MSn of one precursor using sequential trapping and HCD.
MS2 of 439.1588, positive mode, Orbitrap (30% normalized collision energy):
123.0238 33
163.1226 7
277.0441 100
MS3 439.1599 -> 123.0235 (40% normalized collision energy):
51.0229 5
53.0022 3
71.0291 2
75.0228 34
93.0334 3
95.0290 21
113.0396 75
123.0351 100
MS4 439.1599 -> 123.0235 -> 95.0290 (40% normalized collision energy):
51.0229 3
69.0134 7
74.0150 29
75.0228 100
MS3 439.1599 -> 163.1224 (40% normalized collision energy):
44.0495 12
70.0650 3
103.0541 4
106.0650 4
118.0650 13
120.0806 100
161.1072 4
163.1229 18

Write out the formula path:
C23H24FN4O2S+ -(C16H20N4OS)-> C7H4FO+ -(CO)-> C6H4F+
C23H24FN4O2S+ -(C13H9FN2O2S)-> C10H15N2+
What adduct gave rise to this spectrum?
[M+H]+
What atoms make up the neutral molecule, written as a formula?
C23H23FN4O2S
Compound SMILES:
O=C(Nc1nc(CCC(=O)N2CCN(c3ccccc3)CC2)cs1)c1ccc(F)cc1
